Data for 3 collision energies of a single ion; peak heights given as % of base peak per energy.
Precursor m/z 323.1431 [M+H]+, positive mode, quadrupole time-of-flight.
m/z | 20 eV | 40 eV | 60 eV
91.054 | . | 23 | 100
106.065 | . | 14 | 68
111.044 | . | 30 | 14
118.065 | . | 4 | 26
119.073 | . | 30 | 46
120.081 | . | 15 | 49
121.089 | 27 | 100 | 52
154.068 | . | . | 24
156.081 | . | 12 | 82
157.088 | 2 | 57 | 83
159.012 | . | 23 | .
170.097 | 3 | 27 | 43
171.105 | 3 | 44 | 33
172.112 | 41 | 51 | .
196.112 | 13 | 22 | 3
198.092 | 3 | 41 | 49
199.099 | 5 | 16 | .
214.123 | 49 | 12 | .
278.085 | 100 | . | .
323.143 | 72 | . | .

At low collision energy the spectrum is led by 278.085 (C14H16NO3S+); at high energy, 91.054 (C7H7+) takes over.
1. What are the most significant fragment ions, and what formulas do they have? 278.085 C14H16NO3S+, 159.012 C6H7O3S+, 121.089 C8H11N+, 120.081 C8H10N+, 119.073 C8H9N+, 118.065 C8H8N+, 106.065 C7H8N+, 91.054 C7H7+
2. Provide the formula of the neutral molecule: C16H22N2O3S
3. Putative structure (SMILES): Cc1cc(S(=O)(=O)Nc2cc(CN(C)C)ccc2C)c(C)o1
4. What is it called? N-{5-[(dimethylamino)methyl]-2-methylphenyl}-2,5-dimethylfuran-3-sulfonamide
